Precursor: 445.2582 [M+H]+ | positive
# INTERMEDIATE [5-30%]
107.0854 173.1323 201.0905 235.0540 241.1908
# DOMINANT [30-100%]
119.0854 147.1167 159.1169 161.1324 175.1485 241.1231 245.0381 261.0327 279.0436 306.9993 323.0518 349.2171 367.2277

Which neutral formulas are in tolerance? C26H36O6 (-0.6 ppm), C21H37ClN4O4 (+1.3 ppm), C23H28N10 (+2.4 ppm); 51 CHNOPSFCl formulas within 5 ppm. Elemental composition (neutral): C26H36O6. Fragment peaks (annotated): 349.2171 C24H29O2+; 161.1324 C12H17+; 147.1167 C11H15+. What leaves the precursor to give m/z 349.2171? C2H8O4. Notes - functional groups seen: ester, alcohol, steroid-type tetracycle. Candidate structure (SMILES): CC(=O)OC1CC2(O)C3CCC4CC(O)CCC4(C)C3CCC2(C)C1c1ccc(=O)oc1. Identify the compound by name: Bufotalin. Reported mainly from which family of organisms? Bufonidae. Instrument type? Orbitrap ID-X. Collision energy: 30% (normalized).
